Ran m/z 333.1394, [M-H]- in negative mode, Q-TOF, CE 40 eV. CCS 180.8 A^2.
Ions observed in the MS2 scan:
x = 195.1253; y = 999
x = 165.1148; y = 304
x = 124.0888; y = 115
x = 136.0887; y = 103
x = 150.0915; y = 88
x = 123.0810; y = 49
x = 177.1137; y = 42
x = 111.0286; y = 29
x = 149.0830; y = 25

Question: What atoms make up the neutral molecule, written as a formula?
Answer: C16H22N4O2S
Question: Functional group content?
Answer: amide, morpholine, thiophene
Question: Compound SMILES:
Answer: s1ccc(CCC(=O)N2CCOC(c3nc(CCC)n[nH]3)C2)c1
